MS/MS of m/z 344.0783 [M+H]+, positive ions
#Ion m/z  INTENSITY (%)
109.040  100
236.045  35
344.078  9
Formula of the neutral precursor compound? C15H13ClF3N3O
Top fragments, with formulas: 236.045 C10H10ClF3N+; 109.040 C5H5N2O+
Please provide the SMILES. c1c(C(F)(F)F)ccc(Cl)c1C1(NC(=O)c2cn[nH]c2C)CC1
What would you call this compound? N-{1-[2-chloro-5-(trifluoromethyl)phenyl]cyclopropyl}-5-methyl-1H-pyrazole-4-carboxamide
MS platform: Bruker timsTOF Pro 2
Energy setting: 20 eV
CCS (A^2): 176.6
